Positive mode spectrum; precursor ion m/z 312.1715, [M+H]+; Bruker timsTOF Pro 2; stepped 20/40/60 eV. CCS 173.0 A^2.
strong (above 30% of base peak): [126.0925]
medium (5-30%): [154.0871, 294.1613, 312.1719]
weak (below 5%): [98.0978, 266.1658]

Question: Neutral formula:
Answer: C18H21N3O2
Question: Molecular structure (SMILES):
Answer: CCC(C(=O)Nc1cc(C)cc2cccnc12)N1CCCC1=O
Question: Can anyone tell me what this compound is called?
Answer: N-(6-methylquinolin-8-yl)-2-(2-oxopyrrolidin-1-yl)butanamide
